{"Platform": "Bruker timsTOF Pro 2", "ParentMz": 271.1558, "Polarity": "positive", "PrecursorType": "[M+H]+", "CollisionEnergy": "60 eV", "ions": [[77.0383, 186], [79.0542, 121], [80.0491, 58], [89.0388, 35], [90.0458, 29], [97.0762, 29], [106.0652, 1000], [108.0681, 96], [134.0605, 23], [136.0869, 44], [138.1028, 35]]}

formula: C15H18N4O
fragments: 138.1028 C7H12N3+, 136.0869 C7H10N3+, 108.0681 C6H8N2+, 106.0652 C7H8N+, 89.0388 C7H5+, 79.0542 C6H7+, 77.0383 C6H5+
diagnostic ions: 77.0383 = phenyl
smiles: Cc1cc(N(C)Cc2ccc(C(N)=O)cc2)nc(C)n1
